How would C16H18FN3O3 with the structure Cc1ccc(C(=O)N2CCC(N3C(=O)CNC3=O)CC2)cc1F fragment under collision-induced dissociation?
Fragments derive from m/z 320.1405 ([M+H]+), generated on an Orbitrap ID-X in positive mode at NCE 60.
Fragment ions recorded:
intense (over 30%)	137.0393
moderate (5 to 30%)	109.0444, 127.0549, 137.0504
